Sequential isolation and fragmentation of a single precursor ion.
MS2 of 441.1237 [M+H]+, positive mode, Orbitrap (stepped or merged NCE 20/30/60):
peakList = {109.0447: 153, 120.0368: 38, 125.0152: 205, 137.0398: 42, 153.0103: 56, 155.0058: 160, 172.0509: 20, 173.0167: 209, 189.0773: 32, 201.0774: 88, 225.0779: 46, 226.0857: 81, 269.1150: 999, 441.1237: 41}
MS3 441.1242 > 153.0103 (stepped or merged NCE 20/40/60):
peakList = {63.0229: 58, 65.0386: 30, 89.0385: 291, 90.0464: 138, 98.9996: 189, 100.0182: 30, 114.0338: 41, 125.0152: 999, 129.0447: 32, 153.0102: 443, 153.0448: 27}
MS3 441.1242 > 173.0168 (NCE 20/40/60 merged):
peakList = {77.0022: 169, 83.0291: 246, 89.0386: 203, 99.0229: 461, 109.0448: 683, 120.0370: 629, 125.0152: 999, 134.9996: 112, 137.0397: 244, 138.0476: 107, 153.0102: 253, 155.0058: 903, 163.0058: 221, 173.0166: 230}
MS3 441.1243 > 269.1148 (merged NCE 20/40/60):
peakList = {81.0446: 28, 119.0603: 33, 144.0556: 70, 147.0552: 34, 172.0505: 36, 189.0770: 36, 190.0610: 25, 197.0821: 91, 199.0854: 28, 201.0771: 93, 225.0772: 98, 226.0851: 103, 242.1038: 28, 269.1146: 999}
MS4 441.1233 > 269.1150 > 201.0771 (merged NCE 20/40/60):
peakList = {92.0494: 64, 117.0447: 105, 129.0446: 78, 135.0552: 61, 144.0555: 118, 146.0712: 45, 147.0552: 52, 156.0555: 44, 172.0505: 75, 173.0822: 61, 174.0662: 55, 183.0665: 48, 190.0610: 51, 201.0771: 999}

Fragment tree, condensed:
C21H19ClFN6O2+ -(C13H13FN6O)-> C8H6ClO+
C21H19ClFN6O2+ -(C13H12N6O)-> C8H7ClFO+
C21H19ClFN6O2+ -(C8H6ClFO)-> C13H13N6O+ -(C3H4N2)-> C10H9N4O+
{"formula": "C21H18ClFN6O2", "class": "Diazines / Pyrimidines and pyrimidine derivatives", "smiles": "Cn1nccc1Nc1nccc(-c2ccn(C(CO)c3ccc(Cl)c(F)c3)c(=O)c2)n1", "name": "Ravoxertinib"}
